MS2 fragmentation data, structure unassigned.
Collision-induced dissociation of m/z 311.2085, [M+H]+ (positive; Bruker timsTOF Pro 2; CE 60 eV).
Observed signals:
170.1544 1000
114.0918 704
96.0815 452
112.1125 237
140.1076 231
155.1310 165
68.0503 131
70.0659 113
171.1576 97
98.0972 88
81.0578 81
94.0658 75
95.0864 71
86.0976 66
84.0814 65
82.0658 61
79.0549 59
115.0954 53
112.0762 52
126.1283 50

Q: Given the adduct [M+H]+, what is the neutral mass? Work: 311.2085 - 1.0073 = 310.2012 Da.
Even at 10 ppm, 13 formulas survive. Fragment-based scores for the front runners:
C12H27FN4O4 -1.3 ppm, 62%
C15H26N4O3 +2.4 ppm, 86%
C13H31N2O4P -3.0 ppm, 64%
C10H27ClN8O +5.1 ppm, 60%
C10H24F2N8O -9.3 ppm, 83%
Assigned: C15H26N4O3; ppm error +2.4; rings + double bonds 5.
Major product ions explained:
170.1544 C10H20NO+, loss of C5H7N3O2
140.1076 C8H14NO+, loss of C7H13N3O2
114.0918 C6H12NO+, loss of C9H15N3O2
112.1125 C7H14N+, loss of C8H13N3O3
98.0972 C6H12N+, loss of C9H15N3O3
96.0815 C6H10N+, loss of C9H17N3O3
81.0578 C5H7N+, loss of C10H20N3O3
70.0659 C4H8N+, loss of C11H19N3O3
68.0503 C4H6N+, loss of C11H21N3O3
Substructure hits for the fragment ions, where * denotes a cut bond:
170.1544 *C(C(C)C)N1CC(C)OC(C)C1
114.0918 *N1CC(C)OC(C)C1
Best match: CC1CN(C(C(=O)N(C)Cc2ncon2)C(C)C)CC(C)O1 [C15H26N4O3]
Spatial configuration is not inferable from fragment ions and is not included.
